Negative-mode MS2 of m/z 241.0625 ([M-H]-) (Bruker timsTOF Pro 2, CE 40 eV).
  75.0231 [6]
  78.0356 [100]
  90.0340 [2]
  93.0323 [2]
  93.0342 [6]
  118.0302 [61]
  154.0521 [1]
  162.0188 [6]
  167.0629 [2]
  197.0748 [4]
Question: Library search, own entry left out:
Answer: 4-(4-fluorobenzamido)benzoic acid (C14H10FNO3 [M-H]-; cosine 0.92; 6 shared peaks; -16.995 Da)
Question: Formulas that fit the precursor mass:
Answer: C13H10N2O3 (+2.6 ppm), C8H10F4N2O2 (+8.0 ppm), C13H13ClF2 (+9.9 ppm); 23 CHNOPSFCl formulas within 10 ppm
Question: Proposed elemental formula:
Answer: C13H10N2O3
Question: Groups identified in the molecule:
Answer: carboxylic acid; amide; benzene ring; pyridine
Question: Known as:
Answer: 4-(pyridine-4-amido)benzoic acid
Question: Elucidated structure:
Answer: c1cc(C(=O)Nc2ccc(C(=O)O)cc2)ccn1
